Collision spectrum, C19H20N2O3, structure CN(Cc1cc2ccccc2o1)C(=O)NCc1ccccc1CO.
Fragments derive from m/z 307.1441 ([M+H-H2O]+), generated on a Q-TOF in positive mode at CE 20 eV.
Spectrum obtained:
│ Product m/z │ Relative intensity │ label │
│ 118.0657 │ 5 │ C8H8N+ │
│ 131.0500 │ 100 │ C9H7O+ │
│ 146.0593 │ 3 │ C9H8NO+ │
│ 199.0431 │ 3 │  │
│ 209.0976 │ 11 │  │
│ 233.0936 │ 5 │  │
│ 250.1242 │ 4 │  │
│ 307.1459 │ 20 │ C19H19N2O2+ │
Ion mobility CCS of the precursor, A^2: 174.4
